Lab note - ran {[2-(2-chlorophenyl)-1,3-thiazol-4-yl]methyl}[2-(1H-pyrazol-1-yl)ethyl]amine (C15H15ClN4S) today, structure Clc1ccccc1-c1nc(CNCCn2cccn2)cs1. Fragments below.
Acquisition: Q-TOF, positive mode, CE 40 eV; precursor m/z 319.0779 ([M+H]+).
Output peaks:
#mz	Int.	Ion
207.9986	100	C10H7ClNS+
180.9883	4
173.0307	2	C10H7NS+
138.0111	28
70.9966	12
Collision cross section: 169.7
